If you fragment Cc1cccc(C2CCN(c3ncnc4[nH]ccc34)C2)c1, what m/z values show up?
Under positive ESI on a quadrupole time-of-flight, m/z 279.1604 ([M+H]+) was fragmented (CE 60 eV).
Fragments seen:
**+++, above 30% of base peak** 118.0408 [C6H4N3+]
**++, 5-30%** 91.0300, 91.0551 [C7H7+], 93.0457, 105.0706 [C8H9+], 115.0548 [C9H7+], 128.0625 [C10H8+], 129.0704 [C10H9+], 147.0672 [C7H7N4+], 159.0669 [C8H7N4+]
**+, below 5%** 77.0400 [C6H5+], 117.0703 [C9H9+], 120.0572 [C6H6N3+], 127.0548 [C10H7+], 130.0780 [C10H10+]
Ion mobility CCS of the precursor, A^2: 170.6
